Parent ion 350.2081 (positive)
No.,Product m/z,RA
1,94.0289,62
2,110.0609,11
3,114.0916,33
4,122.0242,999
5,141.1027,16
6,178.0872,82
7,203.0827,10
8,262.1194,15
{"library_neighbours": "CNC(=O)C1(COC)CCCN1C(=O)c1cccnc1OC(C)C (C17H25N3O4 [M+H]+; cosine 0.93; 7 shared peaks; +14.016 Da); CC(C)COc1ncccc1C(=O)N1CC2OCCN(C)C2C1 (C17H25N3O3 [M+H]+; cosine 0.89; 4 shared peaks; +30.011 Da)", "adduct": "[M+H]+", "neutral_mass": "349.2002", "formula": "C18H27N3O4", "fragments": "178.0872 C10H12NO2+, 122.0242 C6H4NO2+, 94.0289 C5H4NO+", "smiles": "CNC(=O)C1(COC)CCCN1C(=O)c1cccnc1OCC(C)C", "instrument": "Bruker timsTOF Pro 2", "collision_energy": "40 eV", "ccs": "180.4"}
